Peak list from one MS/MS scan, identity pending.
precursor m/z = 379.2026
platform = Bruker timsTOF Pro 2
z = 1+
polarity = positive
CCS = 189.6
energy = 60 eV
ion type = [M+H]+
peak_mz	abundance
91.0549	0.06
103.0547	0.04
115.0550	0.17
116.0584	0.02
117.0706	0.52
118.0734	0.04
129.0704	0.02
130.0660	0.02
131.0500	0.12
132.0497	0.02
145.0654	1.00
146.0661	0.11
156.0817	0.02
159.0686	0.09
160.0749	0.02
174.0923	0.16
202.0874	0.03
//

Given [M+H]+, one obtains M = 379.2026 - 1.0073 = 378.1953 Da.
10 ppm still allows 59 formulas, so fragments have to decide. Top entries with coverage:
C20H27FN2O4 -0.4 ppm, 93%
C16H26N8OS +0.8 ppm, 92%
C23H26N2O3 +2.6 ppm, 93%
C17H27N6O2P +5.3 ppm, 93%
Parsimony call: C23H26N2O3 (+2.6 ppm, RDBE 12) beats C20H27FN2O4, which covers the fragments equally but needs more heteroatom kinds.
Fragment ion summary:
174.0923 C11H12NO+, loss of C12H15NO2
145.0654 C10H9O+, loss of C13H18N2O2
131.0500 C9H7O+, loss of C14H20N2O2
117.0706 C9H9+, loss of C14H18N2O3
115.0550 C9H7+, loss of C14H20N2O3
The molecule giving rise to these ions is CCc1cccc(CC)c1NC(=O)CN1C(=O)c2ccccc2C(C)(C)C1=O (C23H26N2O3).
